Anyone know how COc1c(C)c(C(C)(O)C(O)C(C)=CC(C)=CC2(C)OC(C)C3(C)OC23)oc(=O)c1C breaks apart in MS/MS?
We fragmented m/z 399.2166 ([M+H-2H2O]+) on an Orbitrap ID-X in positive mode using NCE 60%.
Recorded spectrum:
43.0177 34 C2H3O+
67.0540 17 C5H7+
81.0696 26 C6H9+
91.0539 14 C7H7+
97.0645 68 C6H9O+
105.0696 21 C8H9+
109.0645 29 C7H9O+
119.0851 22 C9H11+
133.1006 15 C10H13+
140.0465 45 C7H8O3+
147.1164 18 C11H15+
155.0699 100 C8H11O3+
